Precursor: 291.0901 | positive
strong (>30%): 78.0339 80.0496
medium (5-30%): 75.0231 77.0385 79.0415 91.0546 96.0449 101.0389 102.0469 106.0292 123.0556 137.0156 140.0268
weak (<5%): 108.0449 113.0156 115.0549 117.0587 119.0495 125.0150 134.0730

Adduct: [M+H]+
Neutral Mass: 290.0822
Formula: C15H15ClN2O2
Diagnostic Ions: 91.0546 = benzyl/tropylium, 77.0385 = phenyl
Smiles: COCC(NC(=O)c1cccnc1)c1ccc(Cl)cc1
Instrument: Bruker timsTOF Pro 2
Collision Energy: 60 eV
Ccs: 178.3
